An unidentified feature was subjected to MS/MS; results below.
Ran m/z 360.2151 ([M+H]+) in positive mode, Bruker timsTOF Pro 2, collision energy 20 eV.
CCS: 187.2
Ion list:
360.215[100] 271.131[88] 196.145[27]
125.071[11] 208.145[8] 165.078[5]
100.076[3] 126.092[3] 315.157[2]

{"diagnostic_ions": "100.076 = methylene-morpholinium", "formula": "C17H25N7O2", "smiles": "C1(c2ccnn2C)C(CNc2ccc(C(=O)NC)nn2)OCCN1CC"}
